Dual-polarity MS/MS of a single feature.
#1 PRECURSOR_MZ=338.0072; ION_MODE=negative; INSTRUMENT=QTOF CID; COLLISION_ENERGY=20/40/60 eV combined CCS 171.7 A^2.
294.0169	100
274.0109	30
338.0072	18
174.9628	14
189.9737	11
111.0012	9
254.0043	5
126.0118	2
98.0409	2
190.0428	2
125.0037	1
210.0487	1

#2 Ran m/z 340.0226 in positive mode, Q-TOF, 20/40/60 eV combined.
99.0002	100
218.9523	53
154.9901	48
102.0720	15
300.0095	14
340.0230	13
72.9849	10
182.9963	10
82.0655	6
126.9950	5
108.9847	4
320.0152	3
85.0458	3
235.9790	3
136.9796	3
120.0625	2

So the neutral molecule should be 339.0145 from 338.0072 as [M-H]-; 339.0153 from 340.0226 as [M+H]+.
formula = C12H12ClF2NO4S
fragments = from the [M+H]+ precursor, 300.0095 C12H11ClNO4S+, 218.9523 C7H4ClO4S+, 126.9950 C6H4ClO+, 102.0720 C5H9FN+, 82.0655 C5H8N+
smiles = C(=O)(O)c1ccc(S(=O)(=O)NC2CCCC2(F)F)c(Cl)c1
